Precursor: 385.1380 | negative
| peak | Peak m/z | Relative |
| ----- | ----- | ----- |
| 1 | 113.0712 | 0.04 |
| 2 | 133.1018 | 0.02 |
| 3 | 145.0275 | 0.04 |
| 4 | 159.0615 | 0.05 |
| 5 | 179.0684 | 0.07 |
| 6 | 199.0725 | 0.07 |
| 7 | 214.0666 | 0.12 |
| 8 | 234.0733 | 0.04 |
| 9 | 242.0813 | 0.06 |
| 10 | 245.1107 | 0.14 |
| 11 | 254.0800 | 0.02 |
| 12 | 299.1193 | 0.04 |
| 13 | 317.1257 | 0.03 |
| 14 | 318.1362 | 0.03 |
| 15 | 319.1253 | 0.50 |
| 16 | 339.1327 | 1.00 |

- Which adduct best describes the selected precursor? [M+HCOO]-
- Elemental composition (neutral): C17H19F3N2O2
- How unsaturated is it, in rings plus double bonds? 8
- SMILES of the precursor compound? CNC(=O)C1CN(C(=O)C2(Cc3ccc(C(F)(F)F)cc3)CC2)C1
- Instrument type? Bruker timsTOF Pro 2
- Energy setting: 20/40/60 eV combined
- CCS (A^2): 188.1
